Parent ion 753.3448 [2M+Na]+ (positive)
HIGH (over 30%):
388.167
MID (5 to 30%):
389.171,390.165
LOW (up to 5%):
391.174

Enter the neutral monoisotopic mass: 365.1773
What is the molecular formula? C18H27N3O3S
Proposed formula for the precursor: C36H54N6NaO6S2+
MS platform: Bruker timsTOF Pro 2
Collision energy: 60 eV
CCS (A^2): 274.8
